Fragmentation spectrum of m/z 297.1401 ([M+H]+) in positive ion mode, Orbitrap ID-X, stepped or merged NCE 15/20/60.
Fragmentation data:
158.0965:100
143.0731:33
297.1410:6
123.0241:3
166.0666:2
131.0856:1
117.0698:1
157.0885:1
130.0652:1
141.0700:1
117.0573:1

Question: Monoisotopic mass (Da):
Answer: 296.1325
Question: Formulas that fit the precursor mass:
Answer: C12H25ClN2O2S (+1.0 ppm), C18H17FN2O (+1.1 ppm), C10H24N4O2S2 (-4.2 ppm); 13 CHNOPSFCl formulas within 5 ppm
Question: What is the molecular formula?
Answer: C18H17FN2O
Question: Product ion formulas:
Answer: 158.0965 C11H12N+, 143.0731 C10H9N+, 123.0241 C7H4FO+
Question: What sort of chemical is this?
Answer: Organoheterocyclic compounds > Indoles and derivatives > Indoles
Question: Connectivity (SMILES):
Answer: Cc1[nH]c2ccccc2c1CCNC(=O)c1ccccc1F
